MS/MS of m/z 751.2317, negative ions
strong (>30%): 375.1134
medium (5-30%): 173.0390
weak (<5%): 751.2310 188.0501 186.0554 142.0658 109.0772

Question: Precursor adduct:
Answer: [2M-H]-
Question: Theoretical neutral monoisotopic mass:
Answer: 376.1205
Question: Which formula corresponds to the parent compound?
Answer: C17H20N4O4S
Question: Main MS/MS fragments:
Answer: 375.1134 C17H19N4O4S-; 173.0390 C6H9N2O2S-
Question: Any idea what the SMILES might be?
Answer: c1ccc2[nH]cc(CC(NS(=O)(=O)c3c(C)nn(C)c3C)C(=O)O)c2c1
Question: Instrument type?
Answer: Bruker timsTOF Pro 2
Question: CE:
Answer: 20/40/60 eV combined
Question: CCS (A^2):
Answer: 250.7
